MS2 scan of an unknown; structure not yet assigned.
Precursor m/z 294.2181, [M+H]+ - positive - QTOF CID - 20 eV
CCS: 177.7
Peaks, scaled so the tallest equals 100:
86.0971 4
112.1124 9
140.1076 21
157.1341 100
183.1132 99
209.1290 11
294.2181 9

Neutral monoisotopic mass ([M+H]+): 294.2181 - 1.0073 = 293.2108 Da
8 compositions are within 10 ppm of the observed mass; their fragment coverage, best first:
C16H27N3O2 +1.7 ppm, 100%
C9H24FN9O +7.0 ppm, 55%
C9H27N9S -0.6 ppm, 50%
Formula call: C16H27N3O2 | +1.7 ppm | RDBE 5
Given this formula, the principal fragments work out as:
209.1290 C11H17N2O2+, loss of piperidine (C5H11N)
183.1132 C9H15N2O2+, loss of C7H13N
157.1341 C8H17N2O+, loss of C8H11NO
140.1076 C8H14NO+, loss of C8H14N2O
112.1124 C7H14N+, loss of C9H14N2O2
Formula C16H27N3O2 - structure O=C(NCCC(=O)N1CCCCC1)NCCC1=CCCC1.
